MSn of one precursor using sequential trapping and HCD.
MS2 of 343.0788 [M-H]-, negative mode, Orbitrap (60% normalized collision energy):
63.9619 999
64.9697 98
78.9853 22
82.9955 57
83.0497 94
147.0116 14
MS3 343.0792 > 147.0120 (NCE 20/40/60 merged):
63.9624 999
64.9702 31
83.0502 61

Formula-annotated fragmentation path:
C14H19N2O4S2- -(C9H12N2OS)-> C5H7O3S-
Neutral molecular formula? C14H20N2O4S2. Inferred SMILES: N(Cc1cccs1)C(=O)N1CCOC2(CCS(=O)(=O)CC2)C1.
